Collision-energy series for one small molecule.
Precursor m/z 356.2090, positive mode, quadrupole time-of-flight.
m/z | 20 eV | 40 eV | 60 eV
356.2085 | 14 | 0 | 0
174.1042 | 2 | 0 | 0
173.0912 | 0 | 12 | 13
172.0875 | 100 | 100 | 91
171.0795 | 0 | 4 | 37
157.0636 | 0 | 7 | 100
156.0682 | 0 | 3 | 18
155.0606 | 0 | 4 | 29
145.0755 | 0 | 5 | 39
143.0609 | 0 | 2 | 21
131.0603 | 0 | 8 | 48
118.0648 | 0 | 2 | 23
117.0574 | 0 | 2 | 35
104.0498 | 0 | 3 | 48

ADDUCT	[M+H]+
FRAGMENTS	172.0875 C10H10N3+, 156.0682 C10H8N2+, 155.0606 C10H7N2+, 145.0755 C9H9N2+, 143.0609 C9H7N2+, 131.0603 C8H7N2+, 118.0648 C8H8N+, 117.0574 C8H7N+
FORMULA	C19H25N5O2
SMILES	Cn1cc(CN2CCN(C(=O)C3CCCO3)CC2)c(-c2ccncc2)n1
